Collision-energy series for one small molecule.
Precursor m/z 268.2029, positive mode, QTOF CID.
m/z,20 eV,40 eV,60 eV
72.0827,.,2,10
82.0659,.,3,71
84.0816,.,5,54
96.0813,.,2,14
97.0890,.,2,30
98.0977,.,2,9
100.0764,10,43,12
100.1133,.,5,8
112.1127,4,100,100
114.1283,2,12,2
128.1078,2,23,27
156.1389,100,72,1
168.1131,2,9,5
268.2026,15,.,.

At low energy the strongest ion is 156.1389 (C9H18NO+), but at high energy 112.1127 (C7H14N+) outgrows it.
What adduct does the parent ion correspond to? [M+H]+. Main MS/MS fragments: 156.1389 C9H18NO+; 128.1078 C7H14NO+; 114.1283 C7H16N+; 112.1127 C7H14N+; 100.0764 C5H10NO+; 97.0890 C6H11N+; 96.0813 C6H10N+; 84.0816 C5H10N+. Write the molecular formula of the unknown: C14H25N3O2. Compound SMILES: CCCc1nc(CN2CCCOC(C(C)C)C2)no1.
